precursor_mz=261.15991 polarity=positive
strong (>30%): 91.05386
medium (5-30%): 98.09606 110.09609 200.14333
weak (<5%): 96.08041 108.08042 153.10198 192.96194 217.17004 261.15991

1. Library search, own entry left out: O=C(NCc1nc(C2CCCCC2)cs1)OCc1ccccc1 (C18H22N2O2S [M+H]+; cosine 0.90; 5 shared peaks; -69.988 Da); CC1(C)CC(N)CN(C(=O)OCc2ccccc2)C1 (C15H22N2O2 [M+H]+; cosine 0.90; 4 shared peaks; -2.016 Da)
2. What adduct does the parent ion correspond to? [M+H]+
3. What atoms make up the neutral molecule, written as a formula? C15H20N2O2
4. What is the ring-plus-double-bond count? 7
5. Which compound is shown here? Benzyl (3S,4R)-3-methyl-1,6-diazaspiro[3.4]octane-1-carboxylate
6. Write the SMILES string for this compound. CC1CN(C(=O)OCc2ccccc2)C12CCNC2
7. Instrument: Orbitrap ID-X
8. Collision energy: NCE 30
